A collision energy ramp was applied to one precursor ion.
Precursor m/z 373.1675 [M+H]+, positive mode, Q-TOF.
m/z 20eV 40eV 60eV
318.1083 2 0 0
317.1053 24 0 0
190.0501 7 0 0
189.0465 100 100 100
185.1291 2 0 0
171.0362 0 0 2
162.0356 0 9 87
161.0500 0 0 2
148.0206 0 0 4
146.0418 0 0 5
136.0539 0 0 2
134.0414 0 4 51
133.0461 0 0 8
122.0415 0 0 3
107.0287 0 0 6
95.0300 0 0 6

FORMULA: C19H21FN4O3
SMILES: CC(C)(C)OCc1cc(CNC(=O)c2c[nH]nc2-c2ccc(F)cc2)no1
